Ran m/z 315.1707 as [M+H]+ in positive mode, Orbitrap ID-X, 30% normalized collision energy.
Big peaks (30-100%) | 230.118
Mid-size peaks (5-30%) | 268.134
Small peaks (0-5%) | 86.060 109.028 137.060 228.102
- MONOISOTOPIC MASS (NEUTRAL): 314.1630
- Predicted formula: C18H22N2O3
- Annotated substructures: amide; primary amine; benzene ring
- SMILES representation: O(CC)c1ccc(Oc2ccc(NC(=O)C(C)CN)cc2)cc1
